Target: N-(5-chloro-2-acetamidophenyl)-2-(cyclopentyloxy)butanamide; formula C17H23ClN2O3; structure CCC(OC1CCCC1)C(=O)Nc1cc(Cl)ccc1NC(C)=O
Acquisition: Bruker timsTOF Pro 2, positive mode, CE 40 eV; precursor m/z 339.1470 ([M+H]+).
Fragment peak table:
```text
107.061 | 2.3 C6H7N2+
108.068 | 4.8
126.011 | 3.3 C6H5ClN+
143.038 | 100.0 C6H8ClN2+
167.038 | 8.1 C8H8ClN2+
183.069 | 3.6 C9H12ClN2+
185.048 | 4.0 C8H10ClN2O+
193.054 | 6.6 C10H10ClN2+
```
Collision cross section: 263.6
